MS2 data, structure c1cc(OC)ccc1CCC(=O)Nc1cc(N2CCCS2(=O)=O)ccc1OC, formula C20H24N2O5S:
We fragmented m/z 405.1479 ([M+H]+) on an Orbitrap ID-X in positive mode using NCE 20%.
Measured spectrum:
large [>30%]: m/z 243.0797 [C10H15N2O3S+]
medium [5-30%]: m/z 121.0647 [C8H9O+] 313.1546 [C18H21N2O3+] 405.1473 [C20H25N2O5S+]
small [<5%]: m/z 179.1179 [C10H15N2O+]
